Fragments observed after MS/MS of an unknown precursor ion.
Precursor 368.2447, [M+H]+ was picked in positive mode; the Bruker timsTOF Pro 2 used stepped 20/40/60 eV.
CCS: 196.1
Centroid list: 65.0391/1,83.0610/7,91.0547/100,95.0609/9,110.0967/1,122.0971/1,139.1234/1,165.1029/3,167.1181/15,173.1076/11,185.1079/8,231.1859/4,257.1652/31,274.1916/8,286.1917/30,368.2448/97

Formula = C21H29N5O
Smiles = Cc1n[nH]cc1CNC(=O)N1CCC2(CCN(Cc3ccccc3)CC2)C1
Name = 8-benzyl-N-[(3-methyl-1H-pyrazol-4-yl)methyl]-2,8-diazaspiro[4.5]decane-2-carboxamide
